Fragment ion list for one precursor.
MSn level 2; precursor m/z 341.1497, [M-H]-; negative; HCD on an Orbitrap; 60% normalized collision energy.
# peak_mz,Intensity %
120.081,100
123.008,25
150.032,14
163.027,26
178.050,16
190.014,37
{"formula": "C19H22N2O4", "smiles": "COc1ccc(C(=O)NCC(=O)Nc2cc(C)cc(C)c2)cc1OC"}
